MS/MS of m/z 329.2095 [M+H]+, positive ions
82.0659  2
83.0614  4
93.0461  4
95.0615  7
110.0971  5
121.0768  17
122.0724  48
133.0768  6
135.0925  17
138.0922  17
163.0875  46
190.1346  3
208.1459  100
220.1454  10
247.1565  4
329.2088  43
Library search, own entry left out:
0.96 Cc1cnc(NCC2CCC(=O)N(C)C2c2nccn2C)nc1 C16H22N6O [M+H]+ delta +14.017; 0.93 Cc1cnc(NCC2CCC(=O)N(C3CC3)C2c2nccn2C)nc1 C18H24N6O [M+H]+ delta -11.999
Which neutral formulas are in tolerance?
C16H28F4O2 (-1.0 ppm), C19H27F3O (+2.5 ppm), C17H24N6O (+3.2 ppm), C12H24F4N6 (+7.2 ppm); 24 CHNOPSFCl formulas within 10 ppm
Determine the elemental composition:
C17H24N6O
What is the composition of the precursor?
C17H25N6O+
Give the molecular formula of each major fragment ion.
208.1459 C11H18N3O+; 163.0875 C9H11N2O+; 122.0724 C6H8N3+
Loss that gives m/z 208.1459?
C6H7N3
Structure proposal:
CCN1C(=O)CCC(CNc2ncc(C)cn2)C1c1nccn1C
Compound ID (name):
(5R,6S)-1-ethyl-6-(1-methyl-1H-imidazol-2-yl)-5-{[(5-methylpyrimidin-2-yl)amino]methyl}piperidin-2-one
Which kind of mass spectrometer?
Bruker timsTOF Pro 2
Which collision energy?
stepped 20/40/60 eV
Collision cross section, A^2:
176.1
